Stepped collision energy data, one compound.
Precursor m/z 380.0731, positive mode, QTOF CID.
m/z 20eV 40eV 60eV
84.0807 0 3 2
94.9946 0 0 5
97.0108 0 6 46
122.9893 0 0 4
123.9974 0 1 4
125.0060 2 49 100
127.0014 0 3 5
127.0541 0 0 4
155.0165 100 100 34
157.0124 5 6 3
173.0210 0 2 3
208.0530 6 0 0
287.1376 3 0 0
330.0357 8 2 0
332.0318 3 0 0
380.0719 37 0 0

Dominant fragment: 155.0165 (C7H7O2S+) at low energy, 125.0060 (C6H5OS+) at high energy.
Adduct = [M+H]+
Formula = C18H18ClNO4S
Smiles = COCc1csc(C(=O)N2CC(C(=O)O)C(c3ccc(Cl)cc3)C2)c1
